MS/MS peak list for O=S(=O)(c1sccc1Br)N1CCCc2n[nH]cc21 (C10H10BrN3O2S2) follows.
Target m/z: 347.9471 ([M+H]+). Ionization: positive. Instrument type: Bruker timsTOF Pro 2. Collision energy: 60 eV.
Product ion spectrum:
177.906 (37), 123.081 (42), 122.072 (100, C6H8N3+), 95.065 (36), 94.042 (28), 68.050 (39)
Ion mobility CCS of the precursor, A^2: 164.1
